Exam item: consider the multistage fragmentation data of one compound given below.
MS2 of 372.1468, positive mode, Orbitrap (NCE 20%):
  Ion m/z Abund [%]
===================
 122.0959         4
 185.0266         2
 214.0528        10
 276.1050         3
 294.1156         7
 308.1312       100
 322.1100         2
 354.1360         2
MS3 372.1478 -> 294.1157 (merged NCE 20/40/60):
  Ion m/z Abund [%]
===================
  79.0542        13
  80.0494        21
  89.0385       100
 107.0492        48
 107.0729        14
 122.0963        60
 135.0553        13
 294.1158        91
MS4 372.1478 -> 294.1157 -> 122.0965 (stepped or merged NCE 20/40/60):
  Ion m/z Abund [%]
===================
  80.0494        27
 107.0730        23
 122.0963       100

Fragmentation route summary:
C17H26NO6S+ -(C2H6O3)-> C15H20NO3S+ -(C7H8O3S)-> C8H12N+
Adduct	[M+H]+
Formula	C17H25NO6S
Smiles	COCc1cccc(S(=O)(=O)N2CCC(O)(C(C)(C)C(=O)O)CC2)c1
